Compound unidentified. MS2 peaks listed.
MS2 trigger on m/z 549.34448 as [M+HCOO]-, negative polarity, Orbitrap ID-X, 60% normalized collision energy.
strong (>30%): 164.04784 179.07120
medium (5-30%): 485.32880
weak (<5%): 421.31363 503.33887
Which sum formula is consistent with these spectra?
C30H48O6
Biosynthetic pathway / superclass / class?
Terpenoids / Triterpenoids
In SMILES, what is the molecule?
CC1CCC2(C(=O)O)CCC3(C)C(=CCC4C5(C)CC(O)C(O)C(C)(CO)C5CCC43C)C2C1(C)O
So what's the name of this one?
Myrianthic acid
